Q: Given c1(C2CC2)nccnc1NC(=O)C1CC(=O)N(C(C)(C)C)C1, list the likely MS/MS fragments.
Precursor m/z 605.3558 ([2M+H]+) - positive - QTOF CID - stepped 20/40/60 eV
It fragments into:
303.1815:100 247.1203:93 218.0925:16 190.1010:3 136.0911:3 136.0867:17 113.0433:3
